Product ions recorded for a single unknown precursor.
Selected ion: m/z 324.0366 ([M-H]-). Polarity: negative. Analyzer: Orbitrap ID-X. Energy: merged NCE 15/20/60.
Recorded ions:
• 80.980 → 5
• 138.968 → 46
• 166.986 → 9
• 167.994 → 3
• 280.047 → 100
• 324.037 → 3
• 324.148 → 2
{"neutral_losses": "CO2 (carbon dioxide) to 280.047", "formula": "C14H15NO4S2", "smiles": "O=C(O)c1sc2ccsc2c1CNC(=O)C1CCCCO1"}
